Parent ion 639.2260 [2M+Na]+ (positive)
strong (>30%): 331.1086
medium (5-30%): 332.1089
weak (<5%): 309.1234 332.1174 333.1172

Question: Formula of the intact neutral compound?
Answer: C15H20N2O3S
Question: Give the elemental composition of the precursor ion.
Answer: C30H40N4NaO6S2+
Question: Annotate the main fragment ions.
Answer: 331.1086 C15H20N2NaO3S+
Question: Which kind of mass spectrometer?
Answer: Bruker timsTOF Pro 2
Question: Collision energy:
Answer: 40 eV
Question: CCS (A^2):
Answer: 246.6
